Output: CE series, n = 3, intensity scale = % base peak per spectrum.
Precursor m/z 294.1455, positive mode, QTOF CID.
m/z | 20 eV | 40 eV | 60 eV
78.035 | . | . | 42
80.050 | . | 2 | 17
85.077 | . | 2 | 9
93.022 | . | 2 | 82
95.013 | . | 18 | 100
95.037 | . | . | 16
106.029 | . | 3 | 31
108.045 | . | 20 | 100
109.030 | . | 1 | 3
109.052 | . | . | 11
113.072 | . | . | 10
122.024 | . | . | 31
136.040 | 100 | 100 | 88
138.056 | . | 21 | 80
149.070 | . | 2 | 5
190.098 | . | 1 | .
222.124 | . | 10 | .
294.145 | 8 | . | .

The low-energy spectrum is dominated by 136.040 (C7H6NO2+), the high-energy spectrum by 108.045 (C6H6NO+).
Selected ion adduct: [M+H]+
Annotate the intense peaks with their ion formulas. 138.056 C7H8NO2+; 136.040 C7H6NO2+; 122.024 C6H4NO2+; 109.052 C6H7NO+; 108.045 C6H6NO+; 106.029 C6H4NO+; 95.037 C5H5NO+; 95.013 C5H3O2+
Q: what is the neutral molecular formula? C14H19N3O4
Structure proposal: CCOC(=O)N1CCN(C(=O)c2ccc(OC)nc2)CC1
What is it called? ethyl 4-(6-methoxypyridine-3-carbonyl)piperazine-1-carboxylate
